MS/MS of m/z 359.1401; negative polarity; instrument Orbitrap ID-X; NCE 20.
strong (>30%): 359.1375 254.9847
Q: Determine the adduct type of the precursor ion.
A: [M-H]-
Q: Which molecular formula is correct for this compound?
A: C22H20N2O3
